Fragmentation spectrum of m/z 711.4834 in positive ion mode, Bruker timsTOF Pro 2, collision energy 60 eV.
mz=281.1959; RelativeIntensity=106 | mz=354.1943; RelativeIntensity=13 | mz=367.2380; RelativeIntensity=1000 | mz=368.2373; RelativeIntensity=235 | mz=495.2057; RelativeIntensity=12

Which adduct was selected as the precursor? [2M+Na]+. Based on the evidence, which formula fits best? C21H32N2O2.
